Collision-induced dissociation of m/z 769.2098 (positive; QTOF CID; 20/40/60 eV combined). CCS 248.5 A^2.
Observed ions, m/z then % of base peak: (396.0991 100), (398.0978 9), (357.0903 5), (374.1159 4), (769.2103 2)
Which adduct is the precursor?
[2M+Na]+
Elemental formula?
C18H19N3O4S
Formula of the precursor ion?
C36H38N6NaO8S2+
Total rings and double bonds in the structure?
11
Notes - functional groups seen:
amide; aniline nitrogen; sulfonamide; benzene ring
Annotation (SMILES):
CC(=O)N1CCc2ccc(S(=O)(=O)N(C)c3ccc(C(N)=O)cc3)cc21
